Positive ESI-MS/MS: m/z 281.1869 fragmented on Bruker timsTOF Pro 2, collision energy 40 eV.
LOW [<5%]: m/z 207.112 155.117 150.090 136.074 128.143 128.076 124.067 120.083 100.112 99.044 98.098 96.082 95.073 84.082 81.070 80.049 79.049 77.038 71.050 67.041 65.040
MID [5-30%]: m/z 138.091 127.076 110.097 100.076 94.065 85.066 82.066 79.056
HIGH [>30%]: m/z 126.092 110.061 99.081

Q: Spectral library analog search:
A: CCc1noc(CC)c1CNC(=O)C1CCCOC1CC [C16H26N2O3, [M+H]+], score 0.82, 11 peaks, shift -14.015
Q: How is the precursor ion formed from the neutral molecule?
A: [M+H]+
Q: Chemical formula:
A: C15H24N2O3
Q: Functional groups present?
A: amide
Q: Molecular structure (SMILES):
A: O1CCCC(C(=O)NCc2c(CC)noc2CC)C1C
